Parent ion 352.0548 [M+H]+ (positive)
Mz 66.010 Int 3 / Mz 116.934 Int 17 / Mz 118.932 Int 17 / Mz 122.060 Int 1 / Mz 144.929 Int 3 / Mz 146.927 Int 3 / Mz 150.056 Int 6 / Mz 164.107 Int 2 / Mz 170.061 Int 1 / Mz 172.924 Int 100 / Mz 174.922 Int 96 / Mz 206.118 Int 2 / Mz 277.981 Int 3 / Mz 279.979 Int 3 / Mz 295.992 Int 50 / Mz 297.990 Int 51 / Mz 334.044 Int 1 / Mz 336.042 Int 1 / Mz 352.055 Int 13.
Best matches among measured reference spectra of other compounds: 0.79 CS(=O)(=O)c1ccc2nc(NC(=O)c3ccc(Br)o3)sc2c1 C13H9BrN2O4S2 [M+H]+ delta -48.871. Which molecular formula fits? C16H18BrNO3. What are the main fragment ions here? 295.992 C12H11BrNO3+; 172.924 C5H2BrO2+; 150.056 C8H8NO2+; 144.929 C4H2BrO+; 116.934 C3H2Br+; 66.010 C4H2O+. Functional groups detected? amide, methoxy, benzene ring, furan, aryl bromide. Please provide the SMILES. c1c(C(C)(C)C)ccc(OC)c1NC(=O)c1ccc(Br)o1. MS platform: Bruker timsTOF Pro 2. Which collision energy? 20/40/60 eV combined. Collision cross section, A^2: 176.9.
